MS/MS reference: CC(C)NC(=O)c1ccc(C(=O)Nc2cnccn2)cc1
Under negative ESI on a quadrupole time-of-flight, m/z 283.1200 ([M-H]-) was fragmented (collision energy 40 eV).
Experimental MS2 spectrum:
|Product m/z|rel. int.|Ion|
|-----|-----|-----|
|92.025|5|C4H2N3-|
|95.025|10||
|120.021|19|C5H2N3O-|
|120.045|6|C7H6NO-|
|162.093|100|C10H12NO-|
|197.059|17||
|241.074|8|C12H9N4O2-|
|283.120|33|C15H15N4O2-|
CCS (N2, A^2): 176.2
